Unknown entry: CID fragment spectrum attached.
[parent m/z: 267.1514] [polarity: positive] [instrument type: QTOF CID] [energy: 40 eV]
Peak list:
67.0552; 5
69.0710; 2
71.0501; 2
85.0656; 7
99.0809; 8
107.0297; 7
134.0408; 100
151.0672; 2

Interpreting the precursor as [M+H]+ gives M = 267.1514 - 1.0073, i.e. 266.1441 Da.
Elemental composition C14H19FN2O2 (+4.0 ppm, RDBE 6), picked from 13 formulas within 10 ppm.
Given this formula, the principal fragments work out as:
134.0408 C8H5FN+, loss of C6H15NO2
107.0297 C7H4F+, loss of C7H16N2O2
99.0809 C6H11O+, loss of C8H9FN2O
85.0656 C5H9O+, loss of C9H11FN2O
67.0552 C5H7+, loss of C9H13FN2O2
Annotation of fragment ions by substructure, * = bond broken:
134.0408 *Cc1cc(C#N)ccc1F
107.0297 *Cc1cc(*)ccc1F
99.0809 *CCC(*)(C)COC
Formula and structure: C14H19FN2O2; c1(C#N)ccc(F)c(CNC(C)(CCO)COC)c1
